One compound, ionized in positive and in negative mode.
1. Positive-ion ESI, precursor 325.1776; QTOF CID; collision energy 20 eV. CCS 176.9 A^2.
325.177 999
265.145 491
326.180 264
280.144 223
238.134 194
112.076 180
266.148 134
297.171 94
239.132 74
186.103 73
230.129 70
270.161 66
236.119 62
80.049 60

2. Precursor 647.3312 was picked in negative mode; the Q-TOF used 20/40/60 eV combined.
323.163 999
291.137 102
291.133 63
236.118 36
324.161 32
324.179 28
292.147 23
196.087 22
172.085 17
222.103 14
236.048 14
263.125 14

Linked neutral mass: 324.1703 from 325.1776 as [M+H]+; 324.1692 from 647.3312 as [2M-H]-
What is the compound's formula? C17H20N6O. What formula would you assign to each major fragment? from the [2M-H]- precursor, 323.163 C17H19N6O-; 291.137 C16H15N6-; 236.118 C15H14N3-. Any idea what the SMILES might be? COC1CN(c2nc3c(cc2C#N)CCCC3)CC1c1c[nH]nn1. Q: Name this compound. 2-[(3S,4S)-3-methoxy-4-(1H-1,2,3-triazol-4-yl)pyrrolidin-1-yl]-5,6,7,8-tetrahydroquinoline-3-carbonitrile.
